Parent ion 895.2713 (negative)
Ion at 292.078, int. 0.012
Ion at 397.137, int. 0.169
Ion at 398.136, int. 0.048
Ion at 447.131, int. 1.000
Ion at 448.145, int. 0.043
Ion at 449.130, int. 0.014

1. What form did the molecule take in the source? [2M-H]-
2. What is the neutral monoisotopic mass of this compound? 448.1381
3. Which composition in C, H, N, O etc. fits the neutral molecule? C21H22F2N4O3S
4. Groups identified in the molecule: amide, sulfonamide, benzene ring, imidazole
5. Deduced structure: Cc1ccc(S(=O)(=O)NCc2ccccc2)cc1C(=O)N(C)Cc1nccn1C(F)F
6. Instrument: Bruker timsTOF Pro 2
7. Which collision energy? 40 eV
8. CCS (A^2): 278.8
